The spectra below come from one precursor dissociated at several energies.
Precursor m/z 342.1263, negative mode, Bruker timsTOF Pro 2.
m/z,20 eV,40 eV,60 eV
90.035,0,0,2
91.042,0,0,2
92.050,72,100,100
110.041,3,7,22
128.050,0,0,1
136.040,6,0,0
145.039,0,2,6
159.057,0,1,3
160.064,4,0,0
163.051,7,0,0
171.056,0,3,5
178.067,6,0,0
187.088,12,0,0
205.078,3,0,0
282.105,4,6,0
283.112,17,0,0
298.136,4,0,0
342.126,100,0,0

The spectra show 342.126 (C18H17FN3O3-) as the strongest signal at low energy, with 92.050 (C6H6N-) taking its place at high energy.
Q: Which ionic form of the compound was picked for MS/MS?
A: [M-H]-
Q: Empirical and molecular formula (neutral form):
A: C18H18FN3O3
Q: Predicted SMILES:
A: CN(Cc1ncccc1C(=O)O)C1CCN(c2ccccc2F)C1=O
